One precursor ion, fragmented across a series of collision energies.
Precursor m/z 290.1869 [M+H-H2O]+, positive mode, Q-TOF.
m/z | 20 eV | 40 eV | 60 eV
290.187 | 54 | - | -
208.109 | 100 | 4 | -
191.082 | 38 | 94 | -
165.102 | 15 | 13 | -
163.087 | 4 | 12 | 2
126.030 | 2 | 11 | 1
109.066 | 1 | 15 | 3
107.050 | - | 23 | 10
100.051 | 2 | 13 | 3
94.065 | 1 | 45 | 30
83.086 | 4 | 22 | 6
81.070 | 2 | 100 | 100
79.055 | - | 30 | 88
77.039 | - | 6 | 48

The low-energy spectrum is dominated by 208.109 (C10H14N3O2+), the high-energy spectrum by 81.070 (C6H9+).
Formula	C16H25N3O3
Smiles	O=C(Cc1noc(CC2(O)CCCC2)n1)NC1CCCCC1
